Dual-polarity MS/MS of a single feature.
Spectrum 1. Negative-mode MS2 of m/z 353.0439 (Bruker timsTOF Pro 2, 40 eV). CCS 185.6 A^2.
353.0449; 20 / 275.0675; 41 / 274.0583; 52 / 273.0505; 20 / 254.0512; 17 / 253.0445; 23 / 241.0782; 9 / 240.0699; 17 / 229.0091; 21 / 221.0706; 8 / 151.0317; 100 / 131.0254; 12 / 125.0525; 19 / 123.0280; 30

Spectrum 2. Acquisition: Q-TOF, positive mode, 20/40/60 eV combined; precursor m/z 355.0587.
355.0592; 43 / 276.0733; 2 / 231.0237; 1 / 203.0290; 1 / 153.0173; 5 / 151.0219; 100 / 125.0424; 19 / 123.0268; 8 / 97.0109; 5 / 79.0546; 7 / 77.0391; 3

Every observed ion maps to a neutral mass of 354.0512 from 353.0439 as [M-H]-, 354.0514 from 355.0587 as [M+H]+.
Q: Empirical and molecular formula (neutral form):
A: C15H15FN2O3S2
Q: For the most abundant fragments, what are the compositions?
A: from the [M-H]- precursor, 275.0675 C14H12FN2OS-; 274.0583 C14H11FN2OS-; 253.0445 C14H9N2OS-; 229.0091 C8H6FN2O3S-; 151.0317 C7H4FN2O-
Q: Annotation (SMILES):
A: CS(=O)(=O)Nc1cc(NC(=O)c2cc3c(s2)CCC3)ccc1F
